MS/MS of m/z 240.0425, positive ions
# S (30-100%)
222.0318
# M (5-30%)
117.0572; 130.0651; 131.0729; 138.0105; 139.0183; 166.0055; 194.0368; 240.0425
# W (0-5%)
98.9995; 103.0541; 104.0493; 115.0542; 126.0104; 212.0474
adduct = [M+H]+
neutral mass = 239.0349
candidate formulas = C11H10ClNO3 (+1.3 ppm), C10H10NO4P (+2.0 ppm), C9H12ClF2NS (+2.2 ppm), C9H6FN3O4 (+4.1 ppm), C7H11F2N3S2 (-4.3 ppm); 11 CHNOPSFCl formulas within 5 ppm
formula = C11H10ClNO3
precursor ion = C11H11ClNO3+
rdbe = 7
name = 2-CHLORO-5-(2-OXOPYRROLIDIN-1-YL)BENZOIC ACID
smiles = O=C(O)c1cc(N2CCCC2=O)ccc1Cl
instrument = Orbitrap ID-X
collision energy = merged NCE 20/30/60
